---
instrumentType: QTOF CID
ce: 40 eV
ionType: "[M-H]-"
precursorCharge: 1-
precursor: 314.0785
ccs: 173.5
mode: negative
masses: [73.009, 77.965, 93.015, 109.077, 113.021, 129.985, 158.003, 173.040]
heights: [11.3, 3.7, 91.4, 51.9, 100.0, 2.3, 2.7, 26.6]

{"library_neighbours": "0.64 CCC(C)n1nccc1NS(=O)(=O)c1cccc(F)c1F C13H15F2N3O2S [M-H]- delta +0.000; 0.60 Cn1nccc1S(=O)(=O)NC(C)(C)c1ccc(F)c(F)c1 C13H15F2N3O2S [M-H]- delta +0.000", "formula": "C13H15F2N3O2S", "fragments": "173.040 C6H9N2O2S-, 113.021 C6H3F2-, 109.077 C6H9N2-, 93.015 C6H2F-, 73.009 C6H-", "smiles": "N(Cc1cc(F)ccc1F)S(=O)(=O)c1cn(C(C)C)cn1"}
